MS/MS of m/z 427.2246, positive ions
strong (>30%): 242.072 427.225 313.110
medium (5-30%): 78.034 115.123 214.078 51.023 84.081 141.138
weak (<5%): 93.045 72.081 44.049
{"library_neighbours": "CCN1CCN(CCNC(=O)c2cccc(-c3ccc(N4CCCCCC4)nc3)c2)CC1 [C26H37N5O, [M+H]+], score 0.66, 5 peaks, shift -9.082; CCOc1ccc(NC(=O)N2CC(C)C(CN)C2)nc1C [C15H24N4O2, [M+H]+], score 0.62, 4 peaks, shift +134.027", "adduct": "[M+H]+", "candidate_formulas": "C22H27FN6O2 (-1.5 ppm), C24H30F4O2 (-2.0 ppm), C19H33F3N2O3S (+2.2 ppm); 55 CHNOPSFCl formulas within 5 ppm", "formula": "C22H27FN6O2", "fragments": "313.110 C16H14FN4O2+, 242.072 C13H9FN3O+, 214.078 C12H9FN3+, 115.123 C6H15N2+, 78.034 C5H4N+", "rdbe": "12", "name": "N-[2-(4-ETHYLPIPERAZIN-1-YL)ETHYL]-2-[3-(4-FLUOROPHENYL)-2-OXO-1H,2H,3H-IMIDAZO[4,5-B]PYRIDIN-1-YL]ACETAMIDE", "smiles": "CCN1CCN(CCNC(=O)Cn2c(=O)n(-c3ccc(F)cc3)c3ncccc32)CC1", "instrument": "Orbitrap ID-X, MSn scans merged into one pseudo-MS2", "collision_energy": "merged NCE 20/40/45/60"}
